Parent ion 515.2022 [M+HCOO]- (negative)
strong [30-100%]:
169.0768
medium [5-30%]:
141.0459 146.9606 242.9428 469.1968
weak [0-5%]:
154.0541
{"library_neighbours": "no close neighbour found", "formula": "C24H25F3N6O", "fragments": "469.1968 C24H24F3N6O-; 169.0768 C11H9N2-; 141.0459 C9H5N2-", "smiles": "O=C(NC1CCN(c2ccc(C(F)(F)F)cn2)CC1)N1CC=C(c2c[nH]c3ncccc23)CC1", "instrument": "Orbitrap ID-X, MSn scans merged into one pseudo-MS2", "collision_energy": "stepped or merged NCE 15/20/40/60"}
